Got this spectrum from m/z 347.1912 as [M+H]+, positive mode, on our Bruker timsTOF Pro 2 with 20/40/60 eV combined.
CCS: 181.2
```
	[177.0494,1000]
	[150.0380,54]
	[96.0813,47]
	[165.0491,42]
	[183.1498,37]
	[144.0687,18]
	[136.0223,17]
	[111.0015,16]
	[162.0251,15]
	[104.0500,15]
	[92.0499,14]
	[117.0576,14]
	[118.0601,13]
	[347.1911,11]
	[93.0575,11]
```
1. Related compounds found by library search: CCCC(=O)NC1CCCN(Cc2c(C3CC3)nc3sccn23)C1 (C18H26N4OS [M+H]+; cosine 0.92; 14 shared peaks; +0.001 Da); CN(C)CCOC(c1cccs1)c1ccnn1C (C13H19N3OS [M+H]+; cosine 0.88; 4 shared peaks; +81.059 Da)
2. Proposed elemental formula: C18H26N4OS
3. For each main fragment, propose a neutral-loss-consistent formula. 183.1498 C10H19N2O+, 177.0494 C9H9N2S+, 165.0491 C8H9N2S+, 96.0813 C6H10N+
4. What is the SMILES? CC(C)C(=O)NC1CCCN(Cc2c(C3CC3)nc3sccn23)C1
5. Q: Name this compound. N-[1-({6-cyclopropylimidazo[2,1-b][1,3]thiazol-5-yl}methyl)piperidin-3-yl]-2-methylpropanamide
